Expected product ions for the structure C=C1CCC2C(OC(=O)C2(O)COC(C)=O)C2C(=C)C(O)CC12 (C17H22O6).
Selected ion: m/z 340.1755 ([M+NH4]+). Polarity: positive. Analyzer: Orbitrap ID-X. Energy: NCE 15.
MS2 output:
# 30-100%
217.1226 [C14H17O2+] 277.1437 [C16H21O4+]
# 5-30%
199.1120 [C14H15O+] 227.1069 [C15H15O2+] 259.1329 [C16H19O3+] 305.1386 [C17H21O5+] 340.1754
# 0-5%
171.1172 [C13H15+] 181.1015 [C14H13+] 189.1277 [C13H17O+] 235.1332 [C14H19O3+]
